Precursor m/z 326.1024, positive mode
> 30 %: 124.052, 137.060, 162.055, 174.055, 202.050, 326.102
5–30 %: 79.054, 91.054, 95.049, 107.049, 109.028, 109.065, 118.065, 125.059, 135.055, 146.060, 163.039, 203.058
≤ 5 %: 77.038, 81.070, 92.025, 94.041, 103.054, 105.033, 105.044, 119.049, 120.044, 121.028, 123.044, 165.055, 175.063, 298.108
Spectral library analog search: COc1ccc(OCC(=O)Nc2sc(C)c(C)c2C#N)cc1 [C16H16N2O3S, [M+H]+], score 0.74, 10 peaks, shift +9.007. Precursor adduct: [M+H]+. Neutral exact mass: 325.0950. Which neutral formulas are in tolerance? C18H15NO5 (+0.3 ppm), C16H17F2NO2S (+1.0 ppm), C9H17F2N7S2 (-1.1 ppm), C10H19N3O7S (+2.3 ppm); 30 CHNOPSFCl formulas within 5 ppm. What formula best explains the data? C18H15NO5. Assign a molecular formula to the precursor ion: C18H16NO5+. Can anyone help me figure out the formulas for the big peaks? 202.050 C11H8NO3+; 174.055 C10H8NO2+; 162.055 C9H8NO2+; 137.060 C8H9O2+; 124.052 C7H8O2+. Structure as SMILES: COc1ccc(OCC(=O)Nc2cc(=O)oc3ccccc23)cc1. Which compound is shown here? 2-(4-methoxyphenoxy)-N-(2-oxo-2H-chromen-4-yl)acetamide. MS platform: Orbitrap ID-X. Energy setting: merged NCE 20/30/60.
